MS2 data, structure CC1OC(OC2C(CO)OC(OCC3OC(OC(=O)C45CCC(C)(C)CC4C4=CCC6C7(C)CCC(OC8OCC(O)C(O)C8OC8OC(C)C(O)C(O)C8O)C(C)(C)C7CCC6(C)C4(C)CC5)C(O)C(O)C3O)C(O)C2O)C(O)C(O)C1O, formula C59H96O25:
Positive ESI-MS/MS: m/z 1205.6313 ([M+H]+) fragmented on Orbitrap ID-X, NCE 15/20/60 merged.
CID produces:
71.049 40
85.029 55
129.055 64
273.097 61
279.108 54
293.123 100
309.119 70
